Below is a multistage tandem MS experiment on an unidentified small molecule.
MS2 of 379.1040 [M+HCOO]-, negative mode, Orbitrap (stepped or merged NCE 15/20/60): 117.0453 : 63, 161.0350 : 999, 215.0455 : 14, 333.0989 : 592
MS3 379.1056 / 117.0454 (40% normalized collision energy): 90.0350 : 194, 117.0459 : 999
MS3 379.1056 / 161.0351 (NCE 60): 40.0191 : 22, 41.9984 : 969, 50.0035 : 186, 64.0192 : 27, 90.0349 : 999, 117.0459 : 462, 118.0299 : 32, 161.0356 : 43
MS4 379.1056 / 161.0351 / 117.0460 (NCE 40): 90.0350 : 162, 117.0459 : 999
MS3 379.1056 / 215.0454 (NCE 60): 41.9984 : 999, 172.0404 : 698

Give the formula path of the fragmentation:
C19H15N4O5-, minus C12H10N2O5 gives C7H5N2-
C19H15N4O5-, minus C11H10N2O3 gives C8H5N2O2-, minus CO2 gives C7H5N2-
C19H15N4O5-, minus C8H8N2O2 gives C11H7N2O3-
Formula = C18H14N4O3
Smiles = c1c(NC(=O)NC(C)c2ccc(C#N)cc2)ccc2c1C(=O)NC2=O
